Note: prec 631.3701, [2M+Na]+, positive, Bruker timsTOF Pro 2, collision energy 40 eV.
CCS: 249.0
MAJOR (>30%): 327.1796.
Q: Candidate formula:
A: C16H24N4O2
Q: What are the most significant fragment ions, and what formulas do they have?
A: 327.1796 C16H24N4NaO2+
